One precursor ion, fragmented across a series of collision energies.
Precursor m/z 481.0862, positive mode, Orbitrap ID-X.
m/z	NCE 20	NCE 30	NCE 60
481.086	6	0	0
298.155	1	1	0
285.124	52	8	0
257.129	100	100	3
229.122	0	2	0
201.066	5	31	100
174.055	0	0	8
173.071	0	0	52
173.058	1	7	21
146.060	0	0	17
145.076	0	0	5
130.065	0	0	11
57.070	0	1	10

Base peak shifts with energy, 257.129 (C15H17N2O2+) first, then 201.066 (C11H9N2O2+) at the top of the ramp.
{"adduct": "[M+H]+", "fragments": "257.129 C15H17N2O2+; 201.066 C11H9N2O2+; 173.071 C10H9N2O+", "formula": "C23H21BrN4O3", "smiles": "c1cc(-c2ccc(OCCCC)cc2)nn(Cc2nc(-c3ccccc3Br)no2)c1=O", "name": "2-{[3-(2-BROMOPHENYL)-1,2,4-OXADIAZOL-5-YL]METHYL}-6-(4-BUTOXYPHENYL)-2,3-DIHYDROPYRIDAZIN-3-ONE"}
